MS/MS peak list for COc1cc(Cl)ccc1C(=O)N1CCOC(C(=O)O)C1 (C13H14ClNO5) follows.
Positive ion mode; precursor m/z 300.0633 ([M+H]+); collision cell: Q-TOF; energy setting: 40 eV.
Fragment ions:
large (30-100%) at m/z 169.0059 [C8H6ClO2+].
medium (5-30%) at m/z 111.0002 [C6H4Cl+],125.9871 [C6H3ClO+].
small (0-5%) at m/z 113.0161 [C6H6Cl+],153.9826 [C7H3ClO2+].
Collision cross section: 162.5
